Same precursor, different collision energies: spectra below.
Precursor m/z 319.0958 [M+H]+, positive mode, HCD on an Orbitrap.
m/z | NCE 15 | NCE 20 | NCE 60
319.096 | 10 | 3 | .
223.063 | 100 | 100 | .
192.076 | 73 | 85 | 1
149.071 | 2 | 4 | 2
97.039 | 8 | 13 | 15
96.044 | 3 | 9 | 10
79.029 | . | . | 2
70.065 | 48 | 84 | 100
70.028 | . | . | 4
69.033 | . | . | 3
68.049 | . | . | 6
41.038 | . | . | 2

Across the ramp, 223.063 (C11H12ClN2O+) is the base peak at the low end and 70.065 (C4H8N+) at the high end.
FRAGMENTS	223.063 C11H12ClN2O+; 192.076 C9H10N3O2+; 97.039 C4H5N2O+; 96.044 C5H6NO+; 70.065 C4H8N+
FORMULA	C15H15ClN4O2
SMILES	O=C(Nc1ccc(Cl)cc1)N1CCC(Oc2ccncn2)C1
